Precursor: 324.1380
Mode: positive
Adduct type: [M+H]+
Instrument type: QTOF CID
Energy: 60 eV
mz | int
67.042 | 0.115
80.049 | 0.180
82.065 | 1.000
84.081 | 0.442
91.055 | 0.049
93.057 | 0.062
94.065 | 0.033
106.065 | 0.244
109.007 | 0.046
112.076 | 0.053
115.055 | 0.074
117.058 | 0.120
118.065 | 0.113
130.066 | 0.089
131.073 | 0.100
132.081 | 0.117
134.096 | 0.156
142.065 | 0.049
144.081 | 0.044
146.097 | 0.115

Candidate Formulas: C15H21N3O3S (+1.1 ppm), C10H16F3N7O2 (-3.2 ppm), C14H26ClNO3S (-4.5 ppm); 42 CHNOPSFCl formulas within 10 ppm
Formula: C15H21N3O3S
Precursor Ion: C15H22N3O3S+
Smiles: CC1Cc2ccccc2N1C(=O)C1CCN(S(N)(=O)=O)CC1
